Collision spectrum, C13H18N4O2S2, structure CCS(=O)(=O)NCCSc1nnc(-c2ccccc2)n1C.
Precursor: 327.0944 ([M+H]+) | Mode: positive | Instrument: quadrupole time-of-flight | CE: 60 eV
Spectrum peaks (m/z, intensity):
less abundant (5-30%): 74.006 89.017 92.050 116.050 117.046 136.022 160.087 190.044 194.057
abundant (above 30% of base peak): 77.039 104.050 118.066 119.062 133.077 158.072 192.060
